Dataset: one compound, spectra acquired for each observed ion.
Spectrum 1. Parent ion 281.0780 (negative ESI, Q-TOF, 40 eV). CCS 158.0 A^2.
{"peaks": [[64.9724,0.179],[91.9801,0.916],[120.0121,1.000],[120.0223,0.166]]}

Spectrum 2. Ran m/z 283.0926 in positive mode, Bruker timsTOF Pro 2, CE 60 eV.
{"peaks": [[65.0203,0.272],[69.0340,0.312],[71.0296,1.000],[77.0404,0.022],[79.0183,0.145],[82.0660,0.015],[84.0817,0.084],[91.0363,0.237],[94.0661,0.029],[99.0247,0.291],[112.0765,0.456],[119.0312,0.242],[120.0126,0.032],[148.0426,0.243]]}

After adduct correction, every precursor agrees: 282.0853 from 281.0780 as [M-H]-, 282.0853 from 283.0926 as [M+H]+.
Formula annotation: C10H16F2N2O3S
Fragmentation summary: from the [M-H]- precursor, 120.0121 C3H6NO2S-; 91.9801 CH2NO2S-
Report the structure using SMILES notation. CC1C(C(=O)NCCN2CCCS2(=O)=O)C1(F)F
